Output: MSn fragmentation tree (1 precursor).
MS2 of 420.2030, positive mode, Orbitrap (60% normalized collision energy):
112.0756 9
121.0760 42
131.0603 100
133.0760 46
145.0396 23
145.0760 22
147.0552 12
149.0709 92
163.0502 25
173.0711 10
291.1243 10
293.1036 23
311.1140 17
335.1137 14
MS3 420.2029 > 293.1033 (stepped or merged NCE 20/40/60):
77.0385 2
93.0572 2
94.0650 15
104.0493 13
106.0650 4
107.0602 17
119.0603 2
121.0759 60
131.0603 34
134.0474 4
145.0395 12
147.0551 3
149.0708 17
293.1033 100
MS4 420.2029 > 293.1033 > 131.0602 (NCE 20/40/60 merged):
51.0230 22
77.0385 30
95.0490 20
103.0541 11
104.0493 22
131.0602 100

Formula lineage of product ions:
C23H26N5O3+ -(C7H13NO)-> C16H13N4O2+ -(C8H6N2O2)-> C8H7N2+
- Which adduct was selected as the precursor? [M+H]+
- Which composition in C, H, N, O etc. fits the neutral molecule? C23H25N5O3
- Structure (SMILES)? CC(=O)Nc1ccc(NC(=O)Cn2nc(C(=O)N3CCCCC3)c3ccccc32)cc1
- Give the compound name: N-(4-ACETAMIDOPHENYL)-2-[3-(PIPERIDINE-1-CARBONYL)-1H-INDAZOL-1-YL]ACETAMIDE
